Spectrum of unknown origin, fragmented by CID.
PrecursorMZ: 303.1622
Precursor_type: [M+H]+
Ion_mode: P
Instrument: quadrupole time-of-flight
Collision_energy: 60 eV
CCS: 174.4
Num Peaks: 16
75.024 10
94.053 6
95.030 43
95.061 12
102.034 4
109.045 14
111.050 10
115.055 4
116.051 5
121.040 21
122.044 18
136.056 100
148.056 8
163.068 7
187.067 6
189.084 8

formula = C16H19FN4O
smiles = CC(=C)CNC(=O)Nc1c(C)nn(-c2ccccc2F)c1C
name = 1-[1-(2-fluorophenyl)-3,5-dimethyl-1H-pyrazol-4-yl]-3-(2-methylprop-2-en-1-yl)urea
